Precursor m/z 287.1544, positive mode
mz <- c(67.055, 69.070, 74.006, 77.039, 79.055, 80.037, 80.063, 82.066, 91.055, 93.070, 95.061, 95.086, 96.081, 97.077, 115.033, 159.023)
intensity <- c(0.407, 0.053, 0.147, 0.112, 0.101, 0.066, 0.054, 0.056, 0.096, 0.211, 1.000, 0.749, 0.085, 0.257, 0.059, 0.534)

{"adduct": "[M+H]+", "candidate_formulas": "C10H16F2N8 (+1.8 ppm), C12H22N4O2S (+2.7 ppm), C10H24FN2O4P (+4.7 ppm), C15H24FO2P (-9.3 ppm); 20 CHNOPSFCl formulas within 10 ppm", "formula": "C12H22N4O2S", "fragments": "159.023 C5H7N2O2S+; 95.086 C7H11+; 95.061 C5H7N2+", "groups": "primary amine; sulfonamide; imidazole", "smiles": "c1(C)nc(S(=O)(=O)NC2CCCCC2CN)cn1C", "name": "N-[2-(aminomethyl)cyclohexyl]-1,2-dimethyl-1H-imidazole-4-sulfonamide", "instrument": "Bruker timsTOF Pro 2", "collision_energy": "60 eV", "ccs": "167.1"}
